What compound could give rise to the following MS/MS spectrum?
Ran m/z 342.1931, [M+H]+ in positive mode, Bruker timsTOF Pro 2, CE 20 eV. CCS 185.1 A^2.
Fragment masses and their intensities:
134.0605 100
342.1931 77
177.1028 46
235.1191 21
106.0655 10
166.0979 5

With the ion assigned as [M+H]+, the free molecule has mass 342.1931 - 1.0073 = 341.1858.
Accurate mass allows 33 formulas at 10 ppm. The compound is C18H23N5O2 (+1.9 ppm, 10 rings plus double bonds).
Product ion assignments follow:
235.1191 C11H15N4O2+, loss of C7H9N
177.1028 C10H13N2O+, loss of C8H11N3O
166.0979 C8H12N3O+, loss of C10H12N2O
134.0605 C8H8NO+, loss of C10H16N4O
106.0655 C7H8N+, loss of C11H16N4O2
Matched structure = 4-[4-(1-cyclopropyl-1H-pyrrole-2-carbonyl)morpholin-2-yl]-N,N-dimethylpyrimidin-2-amine, C18H23N5O2, CN(C)c1nccc(C2CN(C(=O)c3cccn3C3CC3)CCO2)n1
Stereochemistry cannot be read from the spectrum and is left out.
